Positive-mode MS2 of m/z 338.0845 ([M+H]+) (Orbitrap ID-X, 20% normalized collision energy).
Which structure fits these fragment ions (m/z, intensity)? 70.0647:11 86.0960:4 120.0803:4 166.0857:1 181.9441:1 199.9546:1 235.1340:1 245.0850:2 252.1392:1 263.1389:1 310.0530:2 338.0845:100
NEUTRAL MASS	337.0773
CANDIDATE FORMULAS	C19H15NO3S (-0.1 ppm), C9H13F2N7O3S (+1.1 ppm), C13H16N5O2PS (+2.9 ppm), C12H18ClFN3O3P (+4.1 ppm); 41 CHNOPSFCl formulas within 5 ppm
FORMULA	C19H15NO3S
RDBE	13
CLASS	Benzenoids > Naphthalenes
NAME	Ezutromid
SMILES	CCS(=O)(=O)c1ccc2oc(-c3ccc4ccccc4c3)nc2c1
